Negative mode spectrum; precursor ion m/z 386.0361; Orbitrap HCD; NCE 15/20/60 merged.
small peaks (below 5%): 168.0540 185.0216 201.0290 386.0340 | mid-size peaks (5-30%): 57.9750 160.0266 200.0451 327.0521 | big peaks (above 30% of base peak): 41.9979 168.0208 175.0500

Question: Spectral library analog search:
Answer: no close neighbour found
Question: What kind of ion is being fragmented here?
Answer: [M-H]-
Question: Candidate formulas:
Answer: C16H10FN5O4S (-1.0 ppm), C11H10F5N5O3S (+2.4 ppm), C18H14ClN3O3S (-2.7 ppm), C9H16F3NO10S (-3.4 ppm); 94 CHNOPSFCl formulas within 5 ppm
Question: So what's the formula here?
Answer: C18H14ClN3O3S
Question: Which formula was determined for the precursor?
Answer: C18H13ClN3O3S-
Question: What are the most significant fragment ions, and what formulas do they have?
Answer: 175.0500 C9H7N2O2-, 160.0266 C8H4N2O2-, 57.9750 CNS-, 41.9979 CNO-
Question: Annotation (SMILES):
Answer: Cc1ccc(C(=O)NC(=S)Nc2ccc3c(c2)C(=O)N(C)C3=O)cc1Cl
